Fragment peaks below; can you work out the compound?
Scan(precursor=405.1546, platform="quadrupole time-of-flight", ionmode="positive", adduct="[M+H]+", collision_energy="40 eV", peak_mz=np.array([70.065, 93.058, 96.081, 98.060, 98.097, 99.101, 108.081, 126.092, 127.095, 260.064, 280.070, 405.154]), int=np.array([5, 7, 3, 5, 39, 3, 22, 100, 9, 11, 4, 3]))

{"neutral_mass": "404.1460", "precursor_ion": "C20H20F3N4O2+", "formula": "C20H19F3N4O2", "smiles": "CN1CCC(c2nc(-c3ccc(Oc4ccccc4C(F)(F)F)nc3)no2)CC1"}
